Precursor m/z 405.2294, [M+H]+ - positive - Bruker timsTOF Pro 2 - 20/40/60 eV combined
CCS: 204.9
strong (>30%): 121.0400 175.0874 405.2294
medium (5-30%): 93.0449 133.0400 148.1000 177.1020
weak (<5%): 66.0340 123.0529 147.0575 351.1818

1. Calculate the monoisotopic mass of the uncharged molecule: 404.2212
2. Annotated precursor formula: C24H29N4O2+
3. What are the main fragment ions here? 177.1020 C10H13N2O+, 175.0874 C10H11N2O+, 148.1000 C9H12N2+, 133.0400 C7H5N2O+, 121.0400 C6H5N2O+
4. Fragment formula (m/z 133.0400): C7H5N2O+
5. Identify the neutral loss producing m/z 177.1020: C14H16N2O
6. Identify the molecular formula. C24H28N4O2
7. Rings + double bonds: 13
8. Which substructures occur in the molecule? amide, methoxy, benzene ring, pyridine, indole, piperidine
9. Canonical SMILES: COc1ccc2[nH]cc(C3CCN(C(=O)c4ccc(NCC5CC5)nc4)CC3)c2c1
